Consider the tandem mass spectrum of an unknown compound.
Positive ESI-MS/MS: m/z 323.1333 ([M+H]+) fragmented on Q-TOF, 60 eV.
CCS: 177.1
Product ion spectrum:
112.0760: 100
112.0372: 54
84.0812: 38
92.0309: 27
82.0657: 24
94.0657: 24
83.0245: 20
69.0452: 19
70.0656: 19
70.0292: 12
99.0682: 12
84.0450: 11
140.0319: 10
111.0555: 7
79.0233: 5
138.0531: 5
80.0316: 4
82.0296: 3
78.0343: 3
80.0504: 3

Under [M+H]+, neutral M equals 323.1333 - 1.0073 = 322.1260 Da.
Mass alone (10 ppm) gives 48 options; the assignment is C12H17F3N4O3, error +2.3 ppm, RDBE 5.
The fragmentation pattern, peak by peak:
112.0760 C6H10NO+, loss of C6H8F3N3O2
112.0372 C3H5F3N+, loss of C9H13N3O3
92.0309 C3H4F2N+, loss of C9H14FN3O3
84.0812 C5H10N+, loss of C7H8F3N3O3
82.0657 C5H8N+, loss of C7H10F3N3O3
Putative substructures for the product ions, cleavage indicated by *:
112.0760 *CN1CC(*)OC(C)C1
Confirmed: Cc1noc(C2CN(CC(=O)NCC(F)(F)F)CC(C)O2)n1 (C12H17F3N4O3).
